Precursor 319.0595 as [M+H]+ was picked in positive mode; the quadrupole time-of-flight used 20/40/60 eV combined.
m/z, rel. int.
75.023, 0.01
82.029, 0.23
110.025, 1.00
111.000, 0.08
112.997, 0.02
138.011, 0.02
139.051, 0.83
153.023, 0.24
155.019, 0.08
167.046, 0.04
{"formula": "C14H11ClN4O3", "smiles": "o1nc(C)cc1C(=O)NCc1nc(-c2ccc(Cl)cc2)no1", "name": "N-{[3-(4-chlorophenyl)-1,2,4-oxadiazol-5-yl]methyl}-3-methyl-1,2-oxazole-5-carboxamide"}
